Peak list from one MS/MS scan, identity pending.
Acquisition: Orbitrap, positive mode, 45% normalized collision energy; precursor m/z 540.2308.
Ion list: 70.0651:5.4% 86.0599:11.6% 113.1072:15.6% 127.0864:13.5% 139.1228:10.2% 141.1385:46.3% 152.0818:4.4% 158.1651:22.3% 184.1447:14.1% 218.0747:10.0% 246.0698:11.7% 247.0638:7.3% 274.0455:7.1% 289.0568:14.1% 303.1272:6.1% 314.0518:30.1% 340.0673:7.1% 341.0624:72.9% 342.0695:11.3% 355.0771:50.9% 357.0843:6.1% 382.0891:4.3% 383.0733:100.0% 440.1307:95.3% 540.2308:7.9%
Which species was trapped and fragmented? [M+H]+
Monoisotopic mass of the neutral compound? 539.2234
Any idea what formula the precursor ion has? C27H35ClN7OS+
Name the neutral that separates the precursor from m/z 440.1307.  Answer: C5H12N2
Formula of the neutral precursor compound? C27H34ClN7OS
Functional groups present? amide, tertiary amine, benzene ring, piperazine, thiophene, aryl chloride
Structure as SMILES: Cc1sc2c(c1C)C(c1ccc(Cl)cc1)=NC(CC(=O)NCCCN1CCN(C)CC1)c1nnc(C)n1-2
What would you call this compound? JQ-35, (S)-
